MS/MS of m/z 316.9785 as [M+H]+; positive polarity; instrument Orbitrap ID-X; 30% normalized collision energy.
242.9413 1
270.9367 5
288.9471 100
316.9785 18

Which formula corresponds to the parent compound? C10H9IN2O2. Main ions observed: 288.9471 C8H6IN2O2+, 270.9367 C8H4IN2O+. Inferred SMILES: CCOC(=O)c1cccn2c(I)cnc12. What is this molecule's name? ethyl 3-iodoimidazo[1,2-a]pyridine-8-carboxylate.
